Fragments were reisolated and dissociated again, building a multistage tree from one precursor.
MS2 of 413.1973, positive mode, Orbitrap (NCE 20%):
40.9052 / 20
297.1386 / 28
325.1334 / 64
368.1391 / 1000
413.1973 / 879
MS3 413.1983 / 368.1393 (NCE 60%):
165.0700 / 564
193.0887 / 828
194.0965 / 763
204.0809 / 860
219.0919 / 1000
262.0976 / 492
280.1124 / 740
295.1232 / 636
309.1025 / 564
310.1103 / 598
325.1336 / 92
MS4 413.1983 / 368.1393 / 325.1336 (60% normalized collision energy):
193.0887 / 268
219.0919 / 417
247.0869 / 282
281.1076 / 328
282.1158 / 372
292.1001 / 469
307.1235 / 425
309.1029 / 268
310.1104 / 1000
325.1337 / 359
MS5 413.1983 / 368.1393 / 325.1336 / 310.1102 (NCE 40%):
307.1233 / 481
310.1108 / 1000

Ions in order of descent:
C25H25N4O2+, minus C2H7N gives C23H18N3O2+, minus CHNO gives C22H17N2O+, minus CH3 gives C21H14N2O+
Adduct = [M+H]+
Formula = C25H24N4O2
Smiles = CN(C)Cc1cccc(N=C(c2ccccc2)c2c(O)[nH]c3cc(C(N)=O)ccc23)c1
